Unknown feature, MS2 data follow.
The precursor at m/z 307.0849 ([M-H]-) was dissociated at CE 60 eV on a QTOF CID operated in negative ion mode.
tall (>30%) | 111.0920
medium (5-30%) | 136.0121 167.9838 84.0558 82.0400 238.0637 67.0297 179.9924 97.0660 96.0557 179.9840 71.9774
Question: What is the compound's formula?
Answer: C11H15F3N4OS
Question: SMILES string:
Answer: CC(C)CC1C(=O)NCCN1c1nc(C(F)(F)F)ns1
Question: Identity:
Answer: 3-(2-methylpropyl)-4-[3-(trifluoromethyl)-1,2,4-thiadiazol-5-yl]piperazin-2-one
